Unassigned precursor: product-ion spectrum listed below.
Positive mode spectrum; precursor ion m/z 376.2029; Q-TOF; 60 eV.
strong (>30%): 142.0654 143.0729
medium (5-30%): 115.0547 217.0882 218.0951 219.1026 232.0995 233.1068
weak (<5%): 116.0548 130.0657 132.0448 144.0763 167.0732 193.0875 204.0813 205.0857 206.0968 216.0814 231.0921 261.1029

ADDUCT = [M+H]+
NEUTRAL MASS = 375.1947
PRECURSOR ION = C23H26N3O2+
FORMULA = C23H25N3O2
SMILES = O=C(c1cccc(NCc2cnc3ccccc3c2)c1)N1CCCC(CO)C1
